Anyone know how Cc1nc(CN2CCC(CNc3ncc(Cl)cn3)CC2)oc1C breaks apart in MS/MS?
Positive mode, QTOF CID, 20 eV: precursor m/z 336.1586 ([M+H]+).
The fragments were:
# Dominant
336.1593 [C16H23ClN5O+], 239.1063 [C11H16ClN4+]
# Intermediate
207.1496 [C12H19N2O+], 110.0608 [C6H8NO+], 227.1061 [C10H16ClN4+], 110.0973 [C7H12N+]
# Minor
98.0970 [C6H12N+], 208.0638 [C10H11ClN3+]
